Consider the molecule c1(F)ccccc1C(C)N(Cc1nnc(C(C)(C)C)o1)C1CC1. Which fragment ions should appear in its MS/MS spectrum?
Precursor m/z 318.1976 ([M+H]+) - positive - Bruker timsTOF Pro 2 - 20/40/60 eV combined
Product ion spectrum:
123.061[100] "C8H8F+"; 196.145[71] "C10H18N3O+"; 103.054[61] "C8H7+"; 127.087[48] "C6H11N2O+"; 192.119[33] "C12H15FN+"; 70.065[27] "C4H8N+"; 77.039[18] "C6H5+"; 71.024[5] "C2H3N2O+"; 318.198[2] "C18H25FN3O+"
Collision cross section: 176.0
